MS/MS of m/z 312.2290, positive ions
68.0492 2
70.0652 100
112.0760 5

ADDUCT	[M+H]+
CANDIDATE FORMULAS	C16H29N3O3 (+2.7 ppm), C11H30ClN7O (+5.4 ppm), C9H26FN9O2 (+7.6 ppm); 11 CHNOPSFCl formulas within 10 ppm
FORMULA	C16H29N3O3
FRAGMENTS	112.0760 C6H10NO+, 70.0652 C4H8N+
DIAGNOSTIC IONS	70.0652 = pyrrolinium (proline/pyrrolidine immonium)
GROUPS	amide; alcohol; tertiary amine; pyrrolidine
SMILES	CC(=O)N1CCCC1C(=O)N1CCCN(CC(C)(C)O)CC1
NAME	1-{2-[4-(2-hydroxy-2-methylpropyl)-1,4-diazepane-1-carbonyl]pyrrolidin-1-yl}ethan-1-one
INSTRUMENT	Bruker timsTOF Pro 2
COLLISION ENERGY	60 eV
CCS	168.1
